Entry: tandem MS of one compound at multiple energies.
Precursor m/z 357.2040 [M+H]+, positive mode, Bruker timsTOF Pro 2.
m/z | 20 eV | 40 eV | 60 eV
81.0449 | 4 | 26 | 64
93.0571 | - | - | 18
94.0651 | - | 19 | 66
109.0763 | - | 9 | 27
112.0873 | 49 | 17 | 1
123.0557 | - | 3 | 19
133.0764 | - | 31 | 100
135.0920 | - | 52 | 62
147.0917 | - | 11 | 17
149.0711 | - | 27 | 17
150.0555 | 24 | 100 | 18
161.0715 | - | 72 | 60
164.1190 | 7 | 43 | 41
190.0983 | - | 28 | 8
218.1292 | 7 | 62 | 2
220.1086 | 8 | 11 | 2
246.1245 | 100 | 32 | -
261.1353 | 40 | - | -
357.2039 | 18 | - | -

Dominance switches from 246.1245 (C13H16N3O2+) to 133.0764 (C8H9N2+) across the collision energy range.
For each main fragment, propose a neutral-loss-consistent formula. 261.1353 C13H17N4O2+; 246.1245 C13H16N3O2+; 220.1086 C11H14N3O2+; 218.1292 C12H16N3O+; 190.0983 C10H12N3O+; 164.1190 C9H14N3+; 161.0715 C9H9N2O+; 150.0555 C8H8NO2+
Empirical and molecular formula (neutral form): C18H24N6O2
Structure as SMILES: Cc1c(C2C(C(=O)N(C)Cc3ncc[nH]3)CC(=O)N2C2CC2)cnn1C
